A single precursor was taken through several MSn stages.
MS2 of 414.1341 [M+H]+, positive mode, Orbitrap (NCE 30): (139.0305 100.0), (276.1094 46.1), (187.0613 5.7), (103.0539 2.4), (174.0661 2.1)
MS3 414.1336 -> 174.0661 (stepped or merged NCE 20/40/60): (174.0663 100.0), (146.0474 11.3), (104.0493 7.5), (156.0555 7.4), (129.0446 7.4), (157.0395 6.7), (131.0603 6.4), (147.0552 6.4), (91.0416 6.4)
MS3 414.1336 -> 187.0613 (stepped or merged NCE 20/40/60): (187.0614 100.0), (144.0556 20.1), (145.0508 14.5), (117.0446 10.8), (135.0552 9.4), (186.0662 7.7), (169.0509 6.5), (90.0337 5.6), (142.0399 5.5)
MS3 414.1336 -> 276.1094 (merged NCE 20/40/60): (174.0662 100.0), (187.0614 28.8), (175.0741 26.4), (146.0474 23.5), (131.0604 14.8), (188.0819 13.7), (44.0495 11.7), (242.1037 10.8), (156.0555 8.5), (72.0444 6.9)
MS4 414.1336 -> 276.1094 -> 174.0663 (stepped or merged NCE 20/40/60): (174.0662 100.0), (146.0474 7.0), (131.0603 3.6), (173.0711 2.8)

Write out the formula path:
C20H21ClN5O3+ -(C11H13ClN2O2)-> C9H8N3O+
C20H21ClN5O3+ -(C11H14ClNO2)-> C9H7N4O+
C20H21ClN5O3+ -(C8H7Cl)-> C12H14N5O3+ -(C3H6N2O2)-> C9H8N3O+
Formula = C20H20ClN5O3
Smiles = CC(c1ccccc1Cl)N1CCN(c2cc3nc[nH]c(=O)c3cc2[N+](=O)[O-])CC1
